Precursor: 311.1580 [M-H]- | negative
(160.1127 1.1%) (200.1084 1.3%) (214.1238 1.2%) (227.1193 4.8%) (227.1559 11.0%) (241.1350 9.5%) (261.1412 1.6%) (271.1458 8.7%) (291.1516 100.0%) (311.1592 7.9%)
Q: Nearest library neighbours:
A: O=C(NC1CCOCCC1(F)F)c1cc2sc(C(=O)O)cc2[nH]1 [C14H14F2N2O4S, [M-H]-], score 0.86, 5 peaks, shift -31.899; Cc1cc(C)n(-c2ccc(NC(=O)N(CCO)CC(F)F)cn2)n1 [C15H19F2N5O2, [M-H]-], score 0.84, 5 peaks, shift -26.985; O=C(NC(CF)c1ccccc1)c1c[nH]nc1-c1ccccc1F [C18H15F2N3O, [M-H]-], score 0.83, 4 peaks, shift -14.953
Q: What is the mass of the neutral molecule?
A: 312.1649
Q: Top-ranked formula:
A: C16H22F2N2O2
Q: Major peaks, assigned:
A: 291.1516 C16H20FN2O2-, 271.1458 C16H19N2O2-, 241.1350 C15H17N2O-, 227.1559 C15H19N2-, 227.1193 C14H15N2O-
Q: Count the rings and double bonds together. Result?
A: 6
Q: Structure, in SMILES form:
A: CCc1cc(NC(=O)C2COCCN2CC(F)F)ccc1C
Q: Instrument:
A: Bruker timsTOF Pro 2
Q: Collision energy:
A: 20 eV
Q: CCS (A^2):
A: 177.7
